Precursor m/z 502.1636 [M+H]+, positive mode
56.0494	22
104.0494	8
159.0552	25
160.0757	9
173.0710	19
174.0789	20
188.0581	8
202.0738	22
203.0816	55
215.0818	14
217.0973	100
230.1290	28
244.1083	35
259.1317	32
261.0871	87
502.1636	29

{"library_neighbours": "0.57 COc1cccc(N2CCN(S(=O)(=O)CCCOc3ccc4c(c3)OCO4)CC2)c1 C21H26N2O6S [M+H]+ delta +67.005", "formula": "C24H27N3O7S", "fragments": "261.0871 C13H13N2O4+; 244.1083 C13H14N3O2+; 230.1290 C13H16N3O+; 217.0973 C12H13N2O2+; 203.0816 C11H11N2O2+; 174.0789 C10H10N2O+; 159.0552 C9H7N2O+; 56.0494 C3H6N+", "smiles": "CC(C)Oc1ccc(S(=O)(=O)N2CCN(c3ccc(-c4ncco4)c(OCC(=O)O)c3)CC2)cc1", "name": "Asapiprant", "instrument": "Orbitrap ID-X, MSn scans merged into one pseudo-MS2", "collision_energy": "merged NCE 20/40/45/60"}
